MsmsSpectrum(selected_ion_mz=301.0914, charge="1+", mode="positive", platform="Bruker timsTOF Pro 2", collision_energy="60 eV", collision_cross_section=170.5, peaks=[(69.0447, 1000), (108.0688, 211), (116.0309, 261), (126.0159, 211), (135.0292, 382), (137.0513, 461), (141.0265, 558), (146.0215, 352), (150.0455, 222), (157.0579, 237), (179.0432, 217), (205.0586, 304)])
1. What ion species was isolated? [M+H]+
2. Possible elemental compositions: C9H21ClN4OS2 (-1.4 ppm), C12H11F3N4O2 (+2.4 ppm), C12H14F2N4OS (-5.0 ppm); 48 CHNOPSFCl formulas within 10 ppm
3. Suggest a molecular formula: C12H11F3N4O2
4. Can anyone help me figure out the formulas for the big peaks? 205.0586 C8H8F3N2O+; 179.0432 C6H6F3N2O+; 146.0215 C6H3F3N+; 116.0309 C5H4F2N+; 69.0447 C3H5N2+
5. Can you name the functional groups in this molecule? amide, pyridine, imidazole, trifluoromethyl
6. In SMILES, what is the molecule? CC(C(=O)Nc1cc(C(F)(F)F)c[nH]c1=O)n1ccnc1
